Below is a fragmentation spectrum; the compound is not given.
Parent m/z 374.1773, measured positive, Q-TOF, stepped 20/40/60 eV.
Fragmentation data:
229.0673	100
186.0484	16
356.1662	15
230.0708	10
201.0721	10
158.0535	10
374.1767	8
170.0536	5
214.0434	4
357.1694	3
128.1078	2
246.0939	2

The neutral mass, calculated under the [M+H]+ assumption, is 374.1773 - 1.0073 = 373.1700 Da.
10 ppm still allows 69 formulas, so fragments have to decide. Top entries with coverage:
C15H32ClNO5S +2.8 ppm, 85%
C21H24FNO4 +2.9 ppm, 92%
C14H32NO6PS +3.3 ppm, 90%
C10H24FN7O7 -5.6 ppm, 84%
Tie-break: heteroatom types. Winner C21H24FNO4 (+2.9 ppm, RDBE 10); runner-up C14H32NO6PS needs more element kinds.
Fragments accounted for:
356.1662 C21H23FNO3+, loss of water (H2O)
229.0673 C14H10FO2+, loss of C7H15NO2
214.0434 C13H7FO2+, loss of C8H18NO2
201.0721 C13H10FO+, loss of C8H15NO3
186.0484 C12H7FO+, loss of C9H18NO3
170.0536 C12H7F+, loss of C9H18NO4
158.0535 C11H7F+, loss of C10H18NO4
Fragment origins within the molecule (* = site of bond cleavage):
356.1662 *C(CNC(=O)c1ccc(-c2ccc(OC)cc2)cc1F)C1CCOCC1
229.0673 *C(=O)c1ccc(-c2ccc(OC)cc2)cc1F
214.0434 *Oc1ccc(-c2ccc(C(*)=O)c(F)c2)cc1
201.0721 *c1ccc(-c2ccc(OC)cc2)cc1F
Result: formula C21H24FNO4, SMILES COc1ccc(-c2ccc(C(=O)NCC(O)C3CCOCC3)c(F)c2)cc1
